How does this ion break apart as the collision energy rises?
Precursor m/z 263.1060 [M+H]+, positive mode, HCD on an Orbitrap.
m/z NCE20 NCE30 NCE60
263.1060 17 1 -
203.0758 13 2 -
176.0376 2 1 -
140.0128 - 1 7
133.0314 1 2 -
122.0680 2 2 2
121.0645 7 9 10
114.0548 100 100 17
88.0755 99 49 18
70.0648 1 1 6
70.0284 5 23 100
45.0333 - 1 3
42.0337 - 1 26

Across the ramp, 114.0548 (C5H8NO2+) is the base peak at the low end and 70.0284 (C3H4NO+) at the high end.
Determine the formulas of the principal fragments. 114.0548 C5H8NO2+; 88.0755 C4H10NO+; 70.0284 C3H4NO+; 42.0337 C2H4N+. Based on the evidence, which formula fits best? C10H18N2O4S. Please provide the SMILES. O=C(NC1CCCS(=O)(=O)C1)N1CCOCC1.
